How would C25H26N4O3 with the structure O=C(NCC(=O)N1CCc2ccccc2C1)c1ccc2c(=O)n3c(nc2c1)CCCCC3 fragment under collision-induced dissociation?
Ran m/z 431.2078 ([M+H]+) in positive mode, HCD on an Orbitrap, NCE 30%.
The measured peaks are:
298.1188 [18.7] 270.1239 [26.2] 241.0972 [42.5] 134.0963 [100.0]
